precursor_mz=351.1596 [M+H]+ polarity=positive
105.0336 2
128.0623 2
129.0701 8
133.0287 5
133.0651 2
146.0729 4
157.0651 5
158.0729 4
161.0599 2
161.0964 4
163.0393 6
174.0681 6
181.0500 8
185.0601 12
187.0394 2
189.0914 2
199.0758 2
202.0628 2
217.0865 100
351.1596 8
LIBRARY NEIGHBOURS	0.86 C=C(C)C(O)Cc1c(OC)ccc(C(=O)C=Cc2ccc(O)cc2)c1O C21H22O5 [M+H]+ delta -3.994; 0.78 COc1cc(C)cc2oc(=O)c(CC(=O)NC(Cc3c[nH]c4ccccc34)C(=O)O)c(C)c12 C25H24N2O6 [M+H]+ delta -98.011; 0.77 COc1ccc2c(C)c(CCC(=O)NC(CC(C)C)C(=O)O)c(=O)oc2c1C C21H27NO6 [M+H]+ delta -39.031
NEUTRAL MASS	350.1518
FORMULA	C22H22O4
FRAGMENTS	217.0865 C13H13O3+; 185.0601 C12H9O2+; 174.0681 C11H10O2+; 133.0287 C8H5O2+; 129.0701 C10H9+
CLASS	Benzopyrans / 1-benzopyrans
SMILES	COc1ccc(C=CC(=O)c2ccc(OC)c3c2OC(C)(C)C=C3)cc1
NAME	Millepachine
INSTRUMENT	Orbitrap ID-X
COLLISION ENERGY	NCE 20/30/60 merged
